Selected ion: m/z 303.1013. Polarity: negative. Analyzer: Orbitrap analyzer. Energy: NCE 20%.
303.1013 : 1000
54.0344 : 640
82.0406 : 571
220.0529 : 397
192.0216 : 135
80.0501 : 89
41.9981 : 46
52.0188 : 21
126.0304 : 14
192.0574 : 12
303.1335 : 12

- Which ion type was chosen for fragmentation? [M-H]-
- Which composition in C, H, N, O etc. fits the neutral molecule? C15H17ClN4O
- Calc. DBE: 9
- Suggested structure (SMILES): Cn1nncc1C(=O)NC(c1ccc(Cl)cc1)C1CCC1
